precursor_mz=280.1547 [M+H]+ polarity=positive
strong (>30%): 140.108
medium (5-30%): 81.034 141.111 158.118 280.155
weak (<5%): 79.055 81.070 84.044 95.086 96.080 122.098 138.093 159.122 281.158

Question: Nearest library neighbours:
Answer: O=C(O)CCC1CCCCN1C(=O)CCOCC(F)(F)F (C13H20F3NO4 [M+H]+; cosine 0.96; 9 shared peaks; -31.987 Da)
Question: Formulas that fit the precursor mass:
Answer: C8H21N7O2S (-1.1 ppm), C15H21NO4 (+1.3 ppm), C13H23F2NOS (+2.1 ppm), C13H26FNS2 (-5.9 ppm); 12 CHNOPSFCl formulas within 10 ppm
Question: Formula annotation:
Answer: C15H21NO4
Question: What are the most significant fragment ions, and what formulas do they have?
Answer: 158.118 C8H16NO2+, 140.108 C8H14NO+, 81.034 C5H5O+
Question: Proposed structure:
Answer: O=C(O)CCC1CCCCN1C(=O)CCc1ccco1
Question: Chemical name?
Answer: 3-{1-[3-(furan-2-yl)propanoyl]piperidin-2-yl}propanoic acid
Question: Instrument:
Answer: Bruker timsTOF Pro 2
Question: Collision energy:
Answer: 20/40/60 eV combined
Question: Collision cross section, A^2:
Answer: 159.8
